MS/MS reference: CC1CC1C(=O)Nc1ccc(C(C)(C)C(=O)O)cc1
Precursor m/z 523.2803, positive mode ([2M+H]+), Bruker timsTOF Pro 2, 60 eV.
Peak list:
262.143 40 C15H20NO3+
216.137 100
206.080 74
178.085 20
176.107 21 C11H14NO+
162.092 15 C10H12NO+
161.120 6 C11H15N+
160.076 19 C10H10NO+
150.093 15 C9H12NO+
134.097 76 C9H12N+
120.046 42 C7H6NO+
108.046 28
107.086 29 C8H11+
94.065 17 C6H8N+
92.050 17 C6H6N+
Collision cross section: 222.1
